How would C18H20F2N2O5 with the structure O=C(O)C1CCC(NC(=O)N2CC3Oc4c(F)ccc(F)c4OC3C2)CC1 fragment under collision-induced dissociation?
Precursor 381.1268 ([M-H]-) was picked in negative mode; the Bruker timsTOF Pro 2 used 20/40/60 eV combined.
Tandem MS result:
strong (>30%): 145.011 [C6H3F2O2-] 168.067 [C8H10NO3-] 381.128 [C18H19F2N2O5-]
medium (5-30%): 97.010 [C5H2FO-] 124.077 [C7H10NO-] 144.003 [C6H2F2O2-]
weak (<5%): 125.005 125.061 [C7H9O2-] 212.053 [C10H8F2NO2-]
Ion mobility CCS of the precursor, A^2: 198.6
